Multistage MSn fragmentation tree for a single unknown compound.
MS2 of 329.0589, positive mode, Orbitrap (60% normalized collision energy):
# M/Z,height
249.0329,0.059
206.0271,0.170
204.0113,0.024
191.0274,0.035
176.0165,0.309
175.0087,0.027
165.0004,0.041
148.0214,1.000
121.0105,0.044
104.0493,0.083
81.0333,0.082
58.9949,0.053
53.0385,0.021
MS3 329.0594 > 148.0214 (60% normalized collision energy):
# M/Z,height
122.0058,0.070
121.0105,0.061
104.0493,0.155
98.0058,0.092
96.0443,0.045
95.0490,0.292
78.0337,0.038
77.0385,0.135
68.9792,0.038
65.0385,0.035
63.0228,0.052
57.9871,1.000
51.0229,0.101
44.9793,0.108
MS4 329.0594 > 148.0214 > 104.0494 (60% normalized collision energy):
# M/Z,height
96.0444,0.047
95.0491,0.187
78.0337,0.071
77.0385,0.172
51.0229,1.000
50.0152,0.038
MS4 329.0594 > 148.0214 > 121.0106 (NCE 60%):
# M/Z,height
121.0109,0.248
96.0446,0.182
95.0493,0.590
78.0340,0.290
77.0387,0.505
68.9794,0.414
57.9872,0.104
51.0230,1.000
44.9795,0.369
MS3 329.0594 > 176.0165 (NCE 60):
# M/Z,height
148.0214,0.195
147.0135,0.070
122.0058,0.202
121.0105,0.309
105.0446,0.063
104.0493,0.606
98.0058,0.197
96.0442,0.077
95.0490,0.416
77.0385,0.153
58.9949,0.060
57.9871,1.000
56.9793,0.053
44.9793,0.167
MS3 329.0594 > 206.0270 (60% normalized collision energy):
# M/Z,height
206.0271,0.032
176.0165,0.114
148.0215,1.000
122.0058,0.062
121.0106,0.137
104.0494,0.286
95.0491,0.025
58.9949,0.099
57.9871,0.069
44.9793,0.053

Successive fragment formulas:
C16H13N2O4S+ -(C8H7NO4)-> C8H6NS+ -(CS)-> C7H6N+
C16H13N2O4S+ -(C8H7NO4)-> C8H6NS+ -(CHN)-> C7H5S+
C16H13N2O4S+ -(C7H7NO3)-> C9H6NOS+
C16H13N2O4S+ -(C6H5NO2)-> C10H8NO2S+
1. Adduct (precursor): [M+H]+
2. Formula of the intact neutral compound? C16H12N2O4S
3. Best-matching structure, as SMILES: O=C(NCc1ccoc1)c1cnc(-c2ccc3c(c2)OCO3)s1
